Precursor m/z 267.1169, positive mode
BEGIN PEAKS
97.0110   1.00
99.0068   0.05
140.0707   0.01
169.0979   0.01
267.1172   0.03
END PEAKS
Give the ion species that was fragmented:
[M+H]+
Formulas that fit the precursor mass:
C11H12F2N6 (+1.8 ppm), C13H18N2O2S (+2.7 ppm), C10H16F6O (-3.4 ppm), C10H16F2N2O4 (+6.8 ppm), C15H19ClO2 (+8.5 ppm); 21 CHNOPSFCl formulas within 10 ppm
Q: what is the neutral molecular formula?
C13H18N2O2S
Peak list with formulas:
97.0110 C5H5S+
Can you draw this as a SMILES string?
CN1CCC(C(=O)N(C)Cc2ccsc2)CC1=O
Which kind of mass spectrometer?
Bruker timsTOF Pro 2
Collision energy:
stepped 20/40/60 eV
Collision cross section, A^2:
159.0
